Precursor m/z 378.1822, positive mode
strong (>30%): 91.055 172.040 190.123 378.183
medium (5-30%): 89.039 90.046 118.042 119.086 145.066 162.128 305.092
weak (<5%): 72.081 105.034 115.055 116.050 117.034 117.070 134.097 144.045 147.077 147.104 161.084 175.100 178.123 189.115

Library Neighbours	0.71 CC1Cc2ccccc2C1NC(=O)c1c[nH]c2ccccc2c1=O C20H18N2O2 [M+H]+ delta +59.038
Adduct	[M+H]+
Candidate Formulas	C15H28F4NO3P (+1.7 ppm), C22H23N3O3 (+2.6 ppm), C17H29FNO5P (-4.8 ppm), C18H29ClFNO4 (-5.3 ppm); 70 CHNOPSFCl formulas within 10 ppm
Formula	C22H23N3O3
Precursor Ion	C22H24N3O3+
Fragments	305.092 C18H13N2O3+, 190.123 C12H16NO+, 172.040 C10H6NO2+, 162.128 C11H16N+, 91.055 C7H7+
Rdbe	13
Smiles	c1cc(C(=O)NCc2ccc(C(=O)N(CC)CC)cc2)ccc1-c1cnco1
Name	N-{[4-(diethylcarbamoyl)phenyl]methyl}-4-(1,3-oxazol-5-yl)benzamide
Instrument	Bruker timsTOF Pro 2
Collision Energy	stepped 20/40/60 eV
Ccs	205.3
